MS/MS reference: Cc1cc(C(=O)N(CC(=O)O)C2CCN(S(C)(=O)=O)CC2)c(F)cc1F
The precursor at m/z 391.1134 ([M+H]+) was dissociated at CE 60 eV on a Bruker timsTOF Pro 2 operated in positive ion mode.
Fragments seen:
| Mass | Rel. Int. |
| :--- | :--- |
| 84.0812 | 80 |
| 101.0199 | 66 |
| 107.0295 | 41 |
| 127.0357 | 463 |
| 155.0306 | 999 |
